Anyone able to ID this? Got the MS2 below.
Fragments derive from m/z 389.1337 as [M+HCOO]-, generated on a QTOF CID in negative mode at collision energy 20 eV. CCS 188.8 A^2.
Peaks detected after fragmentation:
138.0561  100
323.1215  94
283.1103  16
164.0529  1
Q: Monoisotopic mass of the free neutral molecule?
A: 344.1348
Q: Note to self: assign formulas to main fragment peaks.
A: 323.1215 C16H17F2N2O3-, 138.0561 C7H8NO2-
Q: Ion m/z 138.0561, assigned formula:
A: C7H8NO2-
Q: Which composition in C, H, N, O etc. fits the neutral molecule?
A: C16H19F3N2O3
Q: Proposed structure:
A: COc1ccc(C(NC(=O)NC2C=CC(CO)C2)C(F)(F)F)cc1
Q: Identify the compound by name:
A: 3-[(1S,4R)-4-(hydroxymethyl)cyclopent-2-en-1-yl]-1-[2,2,2-trifluoro-1-(4-methoxyphenyl)ethyl]urea
